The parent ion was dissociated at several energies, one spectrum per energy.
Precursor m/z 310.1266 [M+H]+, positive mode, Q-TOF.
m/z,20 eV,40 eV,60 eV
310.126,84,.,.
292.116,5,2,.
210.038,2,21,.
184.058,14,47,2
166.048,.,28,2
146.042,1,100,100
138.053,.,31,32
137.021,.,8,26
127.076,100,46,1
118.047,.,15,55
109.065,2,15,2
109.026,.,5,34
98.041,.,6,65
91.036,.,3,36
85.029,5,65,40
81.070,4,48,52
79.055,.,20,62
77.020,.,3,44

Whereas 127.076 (C7H11O2+) is the most intense fragment under gentle conditions, 146.042 (C6H6F2NO+) prevails under harsh ones.
Formula	C13H18F3NO4
Smiles	O=C(CCC1CCCO1)N1CCC(C(=O)O)(C(F)(F)F)C1
